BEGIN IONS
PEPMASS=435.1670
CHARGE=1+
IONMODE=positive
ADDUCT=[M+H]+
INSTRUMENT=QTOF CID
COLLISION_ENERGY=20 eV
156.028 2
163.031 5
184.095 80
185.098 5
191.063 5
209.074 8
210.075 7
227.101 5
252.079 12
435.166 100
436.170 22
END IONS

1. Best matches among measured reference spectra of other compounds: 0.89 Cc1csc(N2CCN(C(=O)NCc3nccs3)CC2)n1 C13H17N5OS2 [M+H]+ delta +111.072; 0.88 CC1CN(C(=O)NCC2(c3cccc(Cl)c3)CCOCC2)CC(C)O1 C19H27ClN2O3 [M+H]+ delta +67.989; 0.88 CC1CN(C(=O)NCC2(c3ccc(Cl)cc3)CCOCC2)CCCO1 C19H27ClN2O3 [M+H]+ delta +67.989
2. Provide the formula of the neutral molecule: C20H26ClF3N2O3
3. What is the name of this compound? N-{[4-(3-chlorophenyl)oxan-4-yl]methyl}-2,2-dimethyl-6-(trifluoromethyl)morpholine-4-carboxamide
4. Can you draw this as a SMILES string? CC1(C)CN(C(=O)NCC2(c3cccc(Cl)c3)CCOCC2)CC(C(F)(F)F)O1
